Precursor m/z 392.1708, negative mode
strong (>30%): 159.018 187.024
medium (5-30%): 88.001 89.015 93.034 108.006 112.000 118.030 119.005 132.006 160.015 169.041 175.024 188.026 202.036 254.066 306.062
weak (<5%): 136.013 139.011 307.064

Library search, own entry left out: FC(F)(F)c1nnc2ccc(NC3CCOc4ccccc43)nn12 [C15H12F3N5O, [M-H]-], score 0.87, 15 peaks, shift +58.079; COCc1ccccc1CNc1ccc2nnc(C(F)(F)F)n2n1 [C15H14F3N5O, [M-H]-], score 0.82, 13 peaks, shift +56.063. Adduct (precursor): [M-H]-. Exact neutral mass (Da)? 393.1776. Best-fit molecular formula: C19H22F3N5O. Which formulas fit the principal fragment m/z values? 306.062 C13H7F3N5O-; 202.036 C6H3F3N5-; 187.024 C6H2F3N4-. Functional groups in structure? benzene ring, trifluoromethyl. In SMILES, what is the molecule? CCOc1ccccc1C(CC(C)C)Nc1ccc2nnc(C(F)(F)F)n2n1. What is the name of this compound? N-[1-(2-ethoxyphenyl)-3-methylbutyl]-3-(trifluoromethyl)-[1,2,4]triazolo[4,3-b]pyridazin-6-amine. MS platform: Bruker timsTOF Pro 2. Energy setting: 60 eV. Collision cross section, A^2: 187.2.
